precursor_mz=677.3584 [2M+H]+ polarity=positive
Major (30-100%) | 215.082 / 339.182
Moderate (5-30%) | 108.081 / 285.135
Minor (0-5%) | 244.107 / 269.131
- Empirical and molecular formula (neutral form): C19H22N4O2
- Assign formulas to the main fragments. 339.182 C19H23N4O2+, 285.135 C15H17N4O2+, 244.107 C13H14N3O2+, 215.082 C12H11N2O2+, 108.081 C7H10N+
- Structure, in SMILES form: c1cc(C)cc(-n2ccc(C(=O)N(CCC#N)CC3CC3)n2)c1OC
- MS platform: Bruker timsTOF Pro 2
- Collision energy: 40 eV
- CCS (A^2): 250.7
